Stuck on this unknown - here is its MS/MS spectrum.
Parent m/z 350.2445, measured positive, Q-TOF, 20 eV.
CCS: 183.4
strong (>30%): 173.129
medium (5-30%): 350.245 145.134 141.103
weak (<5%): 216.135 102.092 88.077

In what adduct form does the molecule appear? [M+H]+
Composition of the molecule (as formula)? C19H31N3O3
Inferred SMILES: COCCN1CCCN(C(=O)NC2CC3CC2C2CCCC32)CC1=O
